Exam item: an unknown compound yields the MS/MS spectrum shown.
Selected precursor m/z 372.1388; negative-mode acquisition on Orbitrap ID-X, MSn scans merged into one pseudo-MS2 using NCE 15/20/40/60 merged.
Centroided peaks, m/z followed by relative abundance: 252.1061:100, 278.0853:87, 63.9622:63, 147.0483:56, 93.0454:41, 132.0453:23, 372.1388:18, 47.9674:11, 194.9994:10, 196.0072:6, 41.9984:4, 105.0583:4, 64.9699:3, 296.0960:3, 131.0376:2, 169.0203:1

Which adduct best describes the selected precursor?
[M-H]-
Which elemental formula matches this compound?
C19H23N3O3S
What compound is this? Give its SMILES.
O=C(Nc1cccnc1)Nc1cccc(CS(=O)(=O)C2CCCCC2)c1
